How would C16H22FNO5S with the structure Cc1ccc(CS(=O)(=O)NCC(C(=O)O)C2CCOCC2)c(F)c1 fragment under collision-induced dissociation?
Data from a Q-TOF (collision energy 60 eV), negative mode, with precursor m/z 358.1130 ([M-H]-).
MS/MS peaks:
(106.066, 100)(C7H8N-) (78.972, 60)(HNO2S-) (134.061, 46)(C8H8NO-) (182.028, 8)(C8H8NO2S-) (172.098, 3)(C8H14NO3-)
